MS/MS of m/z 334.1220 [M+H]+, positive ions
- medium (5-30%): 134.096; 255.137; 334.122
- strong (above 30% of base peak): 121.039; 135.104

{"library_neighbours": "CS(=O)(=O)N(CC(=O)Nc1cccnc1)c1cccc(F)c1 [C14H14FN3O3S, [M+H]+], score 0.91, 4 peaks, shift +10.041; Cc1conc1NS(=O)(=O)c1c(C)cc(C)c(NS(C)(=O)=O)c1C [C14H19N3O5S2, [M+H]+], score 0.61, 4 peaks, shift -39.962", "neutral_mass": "333.1147", "candidate_formulas": "C16H19N3O3S (0.0 ppm), C15H21ClFNO4 (+1.2 ppm), C9H25ClN5O2PS (-2.4 ppm), C11H20ClN7OS (+2.6 ppm), C9H16FN9O2S (+4.7 ppm); 35 CHNOPSFCl formulas within 5 ppm", "formula": "C16H19N3O3S", "fragments": "135.104 C9H13N+, 134.096 C9H12N+, 121.039 C6H5N2O+", "smiles": "Cc1ccc(C)c(N(CC(=O)Nc2cccnc2)S(C)(=O)=O)c1", "instrument": "Orbitrap ID-X", "collision_energy": "30% (normalized)"}
